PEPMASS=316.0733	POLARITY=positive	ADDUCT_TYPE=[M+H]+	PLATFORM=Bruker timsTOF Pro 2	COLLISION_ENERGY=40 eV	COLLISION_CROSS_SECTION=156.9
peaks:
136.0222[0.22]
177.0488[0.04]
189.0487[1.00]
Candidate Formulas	C13H12F3N3OS (+2.2 ppm), C10H16F3N3OS2 (-8.5 ppm), C15H11ClFN5 (-8.5 ppm); 64 CHNOPSFCl formulas within 10 ppm
Formula	C13H12F3N3OS
Fragments	189.0487 C10H9N2S+
Smiles	O=C(CC(F)(F)F)NCCc1nc(-c2ccccn2)cs1
